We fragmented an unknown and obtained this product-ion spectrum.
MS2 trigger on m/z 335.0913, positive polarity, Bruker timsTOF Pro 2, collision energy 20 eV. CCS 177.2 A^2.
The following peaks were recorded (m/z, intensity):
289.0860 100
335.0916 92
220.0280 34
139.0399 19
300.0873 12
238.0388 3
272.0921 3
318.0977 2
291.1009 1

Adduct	[M+H]+
Neutral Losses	CH2O2 (formic acid (or H2O + CO)) to 289.0860
Formula	C15H15ClN4O3
Groups	carboxylic acid; amide; benzene ring; pyrrolidine; aryl chloride
Smiles	Cc1nc(C(=O)N2CCCC2C(=O)O)nn1-c1ccc(Cl)cc1
